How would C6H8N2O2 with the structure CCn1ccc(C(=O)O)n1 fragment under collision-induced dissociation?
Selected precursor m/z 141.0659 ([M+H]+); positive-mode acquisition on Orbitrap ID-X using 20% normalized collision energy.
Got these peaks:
<peaks>
pico m/z 141.0664, int. 100
pico m/z 123.0557, int. 24
pico m/z 113.0349, int. 2
pico m/z 95.0242, int. 9
</peaks>
